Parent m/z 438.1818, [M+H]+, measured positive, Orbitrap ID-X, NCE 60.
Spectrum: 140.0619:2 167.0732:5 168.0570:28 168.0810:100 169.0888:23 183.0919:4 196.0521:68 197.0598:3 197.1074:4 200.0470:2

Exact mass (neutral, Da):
437.1739
Precursor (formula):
C27H24N3O3+
Which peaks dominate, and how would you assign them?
196.0521 C13H8O2+; 168.0810 C12H10N+; 168.0570 C12H8O+
Deduce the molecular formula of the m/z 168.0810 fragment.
C12H10N+
Product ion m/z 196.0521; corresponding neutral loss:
C14H16N3O
Composition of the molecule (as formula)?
C27H23N3O3
How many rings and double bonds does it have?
18
Class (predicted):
Biphenyls and derivatives
Please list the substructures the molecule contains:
amide; carbamate; benzene ring; pyridine
SMILES:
CN(Cc1cccc(-c2ccncc2)c1)C(=O)Oc1ccc(-c2ccc(C(N)=O)cc2)cc1
